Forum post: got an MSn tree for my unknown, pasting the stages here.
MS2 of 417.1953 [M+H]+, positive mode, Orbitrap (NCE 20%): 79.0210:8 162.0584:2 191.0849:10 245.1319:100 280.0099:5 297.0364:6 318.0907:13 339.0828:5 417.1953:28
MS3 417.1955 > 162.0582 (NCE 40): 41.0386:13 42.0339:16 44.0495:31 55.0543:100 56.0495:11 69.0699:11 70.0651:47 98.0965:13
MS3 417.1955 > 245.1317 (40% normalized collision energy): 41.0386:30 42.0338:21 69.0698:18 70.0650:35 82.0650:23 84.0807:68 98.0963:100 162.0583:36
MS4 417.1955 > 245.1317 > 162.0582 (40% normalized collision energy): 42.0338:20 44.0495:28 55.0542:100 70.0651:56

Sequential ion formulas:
C21H29N4O3S+ -(C15H17N3O)-> C6H12NO2S+
C21H29N4O3S+ -(C10H8N2O)-> C11H21N2O2S+ -(C5H9N)-> C6H12NO2S+
1. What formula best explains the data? C21H28N4O3S
2. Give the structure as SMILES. O=S(=O)(N1CCCCCC1)N1CCC(COc2ccc(-c3ccccc3)nn2)C1
